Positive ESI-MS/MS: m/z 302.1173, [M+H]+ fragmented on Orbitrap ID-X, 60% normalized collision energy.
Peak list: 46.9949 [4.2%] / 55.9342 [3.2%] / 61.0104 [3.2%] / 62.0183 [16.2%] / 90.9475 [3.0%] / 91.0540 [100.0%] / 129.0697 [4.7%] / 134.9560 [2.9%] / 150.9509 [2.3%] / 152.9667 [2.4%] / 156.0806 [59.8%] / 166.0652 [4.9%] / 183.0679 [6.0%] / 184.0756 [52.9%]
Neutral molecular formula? C20H15NO2
Resolved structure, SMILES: c1ccccc1CC(=O)Nc1ccc2c(c1)oc1ccccc12
